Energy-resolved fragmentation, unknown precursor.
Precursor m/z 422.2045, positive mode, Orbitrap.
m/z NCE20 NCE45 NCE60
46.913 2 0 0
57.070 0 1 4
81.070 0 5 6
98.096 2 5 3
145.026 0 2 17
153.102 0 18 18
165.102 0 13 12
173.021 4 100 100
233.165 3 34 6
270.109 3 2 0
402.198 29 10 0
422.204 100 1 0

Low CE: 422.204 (C22H27F3N3O2+) most intense. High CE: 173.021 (C8H4F3O+) most intense.
PRECURSOR_TYPE:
[M+H]+
Molecular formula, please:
C22H26F3N3O2
Inferred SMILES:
CC(C)(C)c1ccc(=O)n(CC2CCN(C(=O)c3ccccc3C(F)(F)F)CC2)n1
